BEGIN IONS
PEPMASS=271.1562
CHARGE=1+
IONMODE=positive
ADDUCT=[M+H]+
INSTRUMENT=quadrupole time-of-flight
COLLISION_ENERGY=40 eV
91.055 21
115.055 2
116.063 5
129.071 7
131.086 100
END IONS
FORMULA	C15H18N4O
GROUPS	amide, benzene ring
SMILES	O=C(CCn1ccnn1)NC1CCc2ccccc2C1
